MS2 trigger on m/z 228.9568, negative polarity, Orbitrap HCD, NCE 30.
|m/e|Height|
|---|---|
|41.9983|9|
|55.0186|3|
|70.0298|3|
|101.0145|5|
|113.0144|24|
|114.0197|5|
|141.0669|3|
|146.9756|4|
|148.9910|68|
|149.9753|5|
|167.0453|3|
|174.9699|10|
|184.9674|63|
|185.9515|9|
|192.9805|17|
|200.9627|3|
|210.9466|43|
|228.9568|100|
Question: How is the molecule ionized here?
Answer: [M-H]-
Question: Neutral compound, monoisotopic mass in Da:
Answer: 229.9650
Question: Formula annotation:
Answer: C8H4Cl2N2O2
Question: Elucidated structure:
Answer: O=Nc1c(O)[nH]c2c(Cl)c(Cl)ccc12
